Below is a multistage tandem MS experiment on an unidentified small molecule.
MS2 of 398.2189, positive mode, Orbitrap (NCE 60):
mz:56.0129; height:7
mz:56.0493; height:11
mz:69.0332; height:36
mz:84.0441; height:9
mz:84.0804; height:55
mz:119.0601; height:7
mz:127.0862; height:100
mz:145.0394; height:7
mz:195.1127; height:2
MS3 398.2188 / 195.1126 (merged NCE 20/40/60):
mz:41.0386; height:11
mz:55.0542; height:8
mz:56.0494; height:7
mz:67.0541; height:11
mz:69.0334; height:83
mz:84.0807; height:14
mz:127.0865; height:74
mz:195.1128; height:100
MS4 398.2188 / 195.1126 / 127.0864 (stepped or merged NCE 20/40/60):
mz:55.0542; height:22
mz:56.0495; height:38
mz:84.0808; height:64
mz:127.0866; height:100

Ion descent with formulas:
C21H28N5O3+, minus C11H13N3O gives C10H15N2O2+, minus C4H4O gives C6H11N2O+
Adduct: [M+H]+
Formula: C21H27N5O3
Smiles: CC(CNC(=O)N1CCC(NC(=O)C2CC2)CC1)c1nc(-c2ccccc2)no1
Name: 4-cyclopropaneamido-N-[2-(3-phenyl-1,2,4-oxadiazol-5-yl)propyl]piperidine-1-carboxamide
